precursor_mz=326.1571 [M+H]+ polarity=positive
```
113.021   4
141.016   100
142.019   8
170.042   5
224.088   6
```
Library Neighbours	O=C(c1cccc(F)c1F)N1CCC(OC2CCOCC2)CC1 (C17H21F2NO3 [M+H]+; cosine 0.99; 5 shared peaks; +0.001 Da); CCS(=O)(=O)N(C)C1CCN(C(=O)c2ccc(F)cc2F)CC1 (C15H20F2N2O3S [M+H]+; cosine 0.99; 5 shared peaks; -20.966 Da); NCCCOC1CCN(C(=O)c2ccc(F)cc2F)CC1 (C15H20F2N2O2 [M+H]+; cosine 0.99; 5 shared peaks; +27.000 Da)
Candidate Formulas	C10H21F2N7OS (+0.6 ppm), C17H21F2NO3 (+2.7 ppm), C7H19F4N7O3 (+3.9 ppm); 32 CHNOPSFCl formulas within 10 ppm
Formula	C17H21F2NO3
Groups	amide, benzene ring, piperidine, aryl fluoride
Smiles	O=C(c1cccc(F)c1F)N1CCC(OCC2CCOC2)CC1
Instrument	Bruker timsTOF Pro 2
Collision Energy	40 eV
Ccs	166.7
